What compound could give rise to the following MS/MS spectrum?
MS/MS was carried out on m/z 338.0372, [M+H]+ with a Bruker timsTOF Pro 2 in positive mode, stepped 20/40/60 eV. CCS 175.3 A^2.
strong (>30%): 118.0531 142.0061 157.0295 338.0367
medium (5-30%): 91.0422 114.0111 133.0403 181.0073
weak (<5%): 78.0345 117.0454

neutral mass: 337.0288
fragments: 142.0061 C6H5ClNO+; 118.0531 C7H6N2+; 91.0422 C6H5N+
formula: C14H12ClN3O3S
smiles: COc1ccc(NS(=O)(=O)c2c[nH]c3ncccc23)cc1Cl
